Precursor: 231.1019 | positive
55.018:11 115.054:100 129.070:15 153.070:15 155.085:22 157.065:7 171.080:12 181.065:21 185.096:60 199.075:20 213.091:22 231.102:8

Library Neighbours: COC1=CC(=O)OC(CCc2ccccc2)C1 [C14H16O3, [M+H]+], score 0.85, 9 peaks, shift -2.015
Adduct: [M+H]+
Neutral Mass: 230.0943
Candidate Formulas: C6H16ClFN4O2 (+0.2 ppm), C5H16FN4O3P (+0.9 ppm), C14H14O3 (+1.4 ppm), C12H16F2S (+2.4 ppm), C11H15FO4 (-3.5 ppm); 7 CHNOPSFCl formulas within 5 ppm
Formula: C14H14O3
Fragments: 213.091 C14H13O2+; 185.096 C13H13O+; 181.065 C13H9O+; 155.085 C12H11+; 115.054 C9H7+
Class: Kavalactones
Np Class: Shikimates and Phenylpropanoids / Styrylpyrones
Smiles: COC1=CC(=O)OC(C=Cc2ccccc2)C1
Name: Kawain
Instrument: Orbitrap ID-X
Collision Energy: NCE 15
